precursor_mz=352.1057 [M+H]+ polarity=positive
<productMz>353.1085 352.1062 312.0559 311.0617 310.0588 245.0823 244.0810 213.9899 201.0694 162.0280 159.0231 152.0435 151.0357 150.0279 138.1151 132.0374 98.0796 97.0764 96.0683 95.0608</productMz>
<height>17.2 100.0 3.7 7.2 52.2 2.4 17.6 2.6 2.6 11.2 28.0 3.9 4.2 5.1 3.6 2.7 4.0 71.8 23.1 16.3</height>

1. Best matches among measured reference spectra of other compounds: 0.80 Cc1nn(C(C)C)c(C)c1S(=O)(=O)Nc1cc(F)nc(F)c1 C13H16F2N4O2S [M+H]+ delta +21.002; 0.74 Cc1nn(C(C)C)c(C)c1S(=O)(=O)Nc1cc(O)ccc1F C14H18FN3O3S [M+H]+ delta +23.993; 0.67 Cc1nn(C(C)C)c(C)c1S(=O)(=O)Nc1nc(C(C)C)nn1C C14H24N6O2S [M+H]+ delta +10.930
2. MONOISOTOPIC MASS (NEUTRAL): 351.0977
3. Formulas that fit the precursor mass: C12H16F3N5O2S (+2.1 ppm), C9H18ClN9O2S (-2.4 ppm), C8H23FN5O3PS2 (+5.8 ppm), C9H12F3N9O3 (-8.8 ppm); 98 CHNOPSFCl formulas within 10 ppm
4. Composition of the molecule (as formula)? C12H16F3N5O2S
5. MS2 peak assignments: 310.0588 C9H11F3N5O2S+, 159.0231 C5H7N2O2S+, 150.0279 C4H3F3N3+, 97.0764 C5H9N2+, 95.0608 C5H7N2+
6. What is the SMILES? Cc1nn(C(C)C)c(C)c1S(=O)(=O)Nc1cc(C(F)(F)F)n[nH]1
7. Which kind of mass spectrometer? Bruker timsTOF Pro 2
8. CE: stepped 20/40/60 eV
9. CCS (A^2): 176.2
